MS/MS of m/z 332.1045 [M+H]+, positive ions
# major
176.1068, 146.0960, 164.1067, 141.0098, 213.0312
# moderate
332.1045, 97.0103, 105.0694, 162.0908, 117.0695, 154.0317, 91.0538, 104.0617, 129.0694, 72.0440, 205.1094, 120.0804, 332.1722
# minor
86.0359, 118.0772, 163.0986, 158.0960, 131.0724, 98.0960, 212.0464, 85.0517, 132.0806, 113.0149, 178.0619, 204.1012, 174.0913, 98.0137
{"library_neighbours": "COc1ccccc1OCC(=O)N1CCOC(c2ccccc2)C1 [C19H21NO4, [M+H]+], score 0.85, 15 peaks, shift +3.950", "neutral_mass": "331.0975", "formula": "C18H18ClNO3", "fragments": "213.0312 C10H10ClO3+, 176.1068 C11H14NO+, 164.1067 C10H14NO+, 146.0960 C10H12N+, 141.0098 C7H6ClO+", "groups": "amide; benzene ring; morpholine; aryl chloride", "smiles": "O=C(COc1ccc(Cl)cc1)N1CCOC(c2ccccc2)C1", "instrument": "Orbitrap ID-X", "collision_energy": "NCE 30%"}
